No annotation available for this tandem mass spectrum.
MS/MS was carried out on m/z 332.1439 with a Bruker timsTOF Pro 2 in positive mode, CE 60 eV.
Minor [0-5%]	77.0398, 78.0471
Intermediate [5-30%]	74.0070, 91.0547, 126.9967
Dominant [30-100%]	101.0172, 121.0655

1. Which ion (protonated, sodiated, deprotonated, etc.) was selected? [M+H]+
2. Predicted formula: C17H21N3O2S
3. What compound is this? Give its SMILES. COc1ccc(C2CCCCCN2C(=O)Nc2nccs2)cc1
4. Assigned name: 2-(4-methoxyphenyl)-N-(1,3-thiazol-2-yl)azepane-1-carboxamide
